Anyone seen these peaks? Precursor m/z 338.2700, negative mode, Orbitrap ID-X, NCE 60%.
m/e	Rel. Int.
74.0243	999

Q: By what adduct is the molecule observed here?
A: [M-H]-
Q: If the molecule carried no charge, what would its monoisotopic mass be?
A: 339.2773
Q: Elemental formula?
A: C20H37NO3
Q: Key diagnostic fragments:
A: 74.0243 = glycinate
Q: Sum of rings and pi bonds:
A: 3
Q: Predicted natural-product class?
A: Fatty acids > Fatty amides
Q: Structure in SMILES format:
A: C(CCC)CCCCC=CCCCCCCCC(=O)NCC(=O)O
Q: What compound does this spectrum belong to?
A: N-oleoylglycine
Q: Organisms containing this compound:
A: Homo sapiens
